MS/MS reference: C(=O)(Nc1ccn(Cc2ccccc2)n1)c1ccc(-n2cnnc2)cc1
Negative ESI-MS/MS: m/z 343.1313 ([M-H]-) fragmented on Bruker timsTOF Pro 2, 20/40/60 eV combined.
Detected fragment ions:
| m/z | rel. int. | ion |
|---|---|---|
| 343.1318 | 100 | C19H15N6O- |
| 251.0687 | 47 | C12H7N6O- |
| 108.0208 | 28 | C4H2N3O- |
| 252.0761 | 25 | C12H8N6O- |
| 144.0568 | 19 | C8H6N3- |
| 198.0661 | 6 | C11H8N3O- |
| 68.0258 | 5 | C2H2N3- |
| 208.0619 | 3 |  |
CCS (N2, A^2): 196.6
